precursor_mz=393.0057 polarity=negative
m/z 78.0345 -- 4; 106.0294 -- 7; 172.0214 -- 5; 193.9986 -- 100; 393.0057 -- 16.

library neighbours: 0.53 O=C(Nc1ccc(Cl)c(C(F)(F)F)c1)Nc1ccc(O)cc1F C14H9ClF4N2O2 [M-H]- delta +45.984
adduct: [M-H]-
neutral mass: 394.0144
candidate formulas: C23H10Cl2F2 (+0.5 ppm), C9H9ClF5N6O2P (-0.9 ppm), C15H12FN4O2PS2 (+1.6 ppm), C15H8ClF5N2O3 (-3.5 ppm); 118 CHNOPSFCl formulas within 5 ppm
formula: C15H8ClF5N2O3
precursor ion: C15H7ClF5N2O3-
rdbe: 10
smiles: O=C(Nc1ccc2c(c1)OC(F)(F)O2)Nc1ccc(Cl)c(C(F)(F)F)c1
instrument: Orbitrap ID-X
collision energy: merged NCE 15/20/30/60
